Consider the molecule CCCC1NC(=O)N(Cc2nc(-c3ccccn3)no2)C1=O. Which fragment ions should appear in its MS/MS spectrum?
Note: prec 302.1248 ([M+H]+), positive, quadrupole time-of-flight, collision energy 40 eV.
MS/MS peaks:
mz,intensity
120.056,999
127.087,811
84.081,582
105.045,476
78.034,355
125.064,100
72.081,92
85.040,73
98.061,68
103.018,68
188.034,58
121.040,43
160.040,42
203.057,41
CCS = 176.1
